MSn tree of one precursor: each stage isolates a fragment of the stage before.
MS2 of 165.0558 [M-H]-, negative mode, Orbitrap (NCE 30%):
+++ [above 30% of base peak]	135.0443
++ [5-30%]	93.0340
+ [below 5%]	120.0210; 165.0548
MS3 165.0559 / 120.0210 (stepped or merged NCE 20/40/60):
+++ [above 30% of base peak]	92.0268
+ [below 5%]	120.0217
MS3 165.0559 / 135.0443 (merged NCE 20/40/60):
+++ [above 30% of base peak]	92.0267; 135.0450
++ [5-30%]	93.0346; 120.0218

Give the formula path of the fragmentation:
C9H9O3-, minus C2H5O gives C7H4O2-
C9H9O3-, minus CH2O gives C8H7O2-
1. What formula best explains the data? C9H10O3
2. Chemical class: Organooxygen compounds
3. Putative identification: 3,4'-Dihydroxypropiophenone
4. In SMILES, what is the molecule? O=C(CCO)c1ccc(O)cc1
